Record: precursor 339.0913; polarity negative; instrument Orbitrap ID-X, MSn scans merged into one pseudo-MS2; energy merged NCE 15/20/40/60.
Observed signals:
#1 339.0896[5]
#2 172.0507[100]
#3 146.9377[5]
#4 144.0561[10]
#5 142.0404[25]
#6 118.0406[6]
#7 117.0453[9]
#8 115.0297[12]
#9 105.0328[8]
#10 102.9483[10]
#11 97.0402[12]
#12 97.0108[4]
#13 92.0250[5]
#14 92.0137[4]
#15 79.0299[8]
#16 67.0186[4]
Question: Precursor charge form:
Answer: [M-H]-
Question: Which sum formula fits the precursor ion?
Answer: C17H15N4O2S-
Question: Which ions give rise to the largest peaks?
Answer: 172.0507 C9H6N3O-; 142.0404 C8H4N3-; 115.0297 C7H3N2-
Question: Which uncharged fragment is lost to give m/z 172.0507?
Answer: C8H9NOS
Question: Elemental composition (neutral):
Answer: C17H16N4O2S
Question: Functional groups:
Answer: amide, furan, thiophene, imidazole, pyrazole
Question: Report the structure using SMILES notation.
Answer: Cc1csc(C(=O)NCCn2ccn3nc(-c4ccco4)cc23)c1
